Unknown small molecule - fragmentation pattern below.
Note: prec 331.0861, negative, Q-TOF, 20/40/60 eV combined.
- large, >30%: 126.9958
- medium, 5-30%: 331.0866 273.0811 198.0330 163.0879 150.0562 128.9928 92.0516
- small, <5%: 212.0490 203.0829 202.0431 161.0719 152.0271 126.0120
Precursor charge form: [M-H]-
What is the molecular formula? C17H17ClN2O3
Which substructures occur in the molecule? amide; benzene ring; aryl chloride
Annotation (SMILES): CC(NC(=O)COc1ccc(Cl)cc1)C(=O)Nc1ccccc1
Which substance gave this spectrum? 2-[2-(4-chlorophenoxy)acetamido]-N-phenylpropanamide
